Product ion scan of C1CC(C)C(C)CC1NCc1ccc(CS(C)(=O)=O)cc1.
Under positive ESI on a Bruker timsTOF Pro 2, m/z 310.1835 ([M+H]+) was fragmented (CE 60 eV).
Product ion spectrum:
[(77.0387, 0.063)(C6H5+) (78.0466, 0.225)(C6H6+) (91.0544, 0.125)(C7H7+) (93.0700, 0.028)(C7H9+) (103.0544, 0.277)(C8H7+) (104.0624, 1.000)(C8H8+)]
